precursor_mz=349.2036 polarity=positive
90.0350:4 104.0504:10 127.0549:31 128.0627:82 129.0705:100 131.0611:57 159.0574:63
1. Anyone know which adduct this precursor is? [M+H]+
2. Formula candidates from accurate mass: C15H29ClF4N2 (+2.3 ppm), C21H24N4O (+3.8 ppm), C21H32S2 (+5.1 ppm); 32 CHNOPSFCl formulas within 10 ppm
3. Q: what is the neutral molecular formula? C21H24N4O
4. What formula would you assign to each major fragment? 159.0574 C9H7N2O+; 129.0705 C10H9+; 128.0627 C10H8+
5. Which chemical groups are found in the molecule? amide, tertiary amine, benzene ring, imidazole
6. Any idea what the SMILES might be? Cc1nc2c(C(=O)NCC3(N(C)C)Cc4ccccc4C3)cccc2[nH]1
7. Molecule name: N-{[2-(dimethylamino)-2,3-dihydro-1H-inden-2-yl]methyl}-2-methyl-1H-1,3-benzodiazole-4-carboxamide
8. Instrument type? Bruker timsTOF Pro 2
9. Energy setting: 60 eV
